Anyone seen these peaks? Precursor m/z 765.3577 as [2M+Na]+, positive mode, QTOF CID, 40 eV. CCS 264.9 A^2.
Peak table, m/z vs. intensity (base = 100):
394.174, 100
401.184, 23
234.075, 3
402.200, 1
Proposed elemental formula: C20H25N3O4. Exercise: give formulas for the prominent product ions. 394.174 C20H25N3NaO4+.
